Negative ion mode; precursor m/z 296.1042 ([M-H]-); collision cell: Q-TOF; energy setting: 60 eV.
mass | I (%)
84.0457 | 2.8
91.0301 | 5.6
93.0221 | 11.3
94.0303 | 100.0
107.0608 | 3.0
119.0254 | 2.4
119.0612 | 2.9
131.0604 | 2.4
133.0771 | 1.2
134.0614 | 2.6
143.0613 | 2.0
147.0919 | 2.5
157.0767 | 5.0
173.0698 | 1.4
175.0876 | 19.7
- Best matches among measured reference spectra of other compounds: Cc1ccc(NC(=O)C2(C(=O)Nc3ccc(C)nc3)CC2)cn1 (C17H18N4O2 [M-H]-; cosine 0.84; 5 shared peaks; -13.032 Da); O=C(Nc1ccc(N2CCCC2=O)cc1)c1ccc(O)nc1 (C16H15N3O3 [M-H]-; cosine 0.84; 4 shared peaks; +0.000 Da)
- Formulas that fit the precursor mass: C16H15N3O3 (+0.5 ppm), C15H20ClNO3 (-5.7 ppm), C10H17F2N3O5 (-7.2 ppm), C11H21FNO5P (-9.0 ppm); 32 CHNOPSFCl formulas within 10 ppm
- Which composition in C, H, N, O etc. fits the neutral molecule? C16H15N3O3
- Which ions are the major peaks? 175.0876 C10H11N2O-; 94.0303 C5H4NO-; 93.0221 C5H3NO-
- Which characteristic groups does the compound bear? amide; lactam; benzene ring; pyridine
- Molecular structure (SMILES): O=C(Nc1cccc(N2CCCC2=O)c1)c1ccc(O)nc1
